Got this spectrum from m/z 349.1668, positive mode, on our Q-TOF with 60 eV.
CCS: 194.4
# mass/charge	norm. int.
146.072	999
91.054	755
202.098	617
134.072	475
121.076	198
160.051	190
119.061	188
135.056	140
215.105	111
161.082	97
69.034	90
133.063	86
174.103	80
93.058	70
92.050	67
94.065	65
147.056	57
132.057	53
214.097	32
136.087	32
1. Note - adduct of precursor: [M+H]+
2. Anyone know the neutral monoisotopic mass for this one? 348.1586
3. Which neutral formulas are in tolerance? C18H25N2O3P (-2.2 ppm), C20H20N4O2 (+2.6 ppm), C10H26FN4O6P (+6.1 ppm); 60 CHNOPSFCl formulas within 10 ppm
4. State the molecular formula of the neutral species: C20H20N4O2
5. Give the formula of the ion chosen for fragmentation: C20H21N4O2+
6. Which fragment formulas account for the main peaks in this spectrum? 161.082 C8H9N4+; 146.072 C8H8N3+; 135.056 C7H7N2O+; 121.076 C7H9N2+; 119.061 C7H7N2+; 93.058 C6H7N+; 91.054 C7H7+; 69.034 C4H5O+
7. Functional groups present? amide, aniline nitrogen, benzene ring
8. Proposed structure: C1CC1C(=O)Nc1ccc(NCc2noc(Cc3ccccc3)n2)cc1
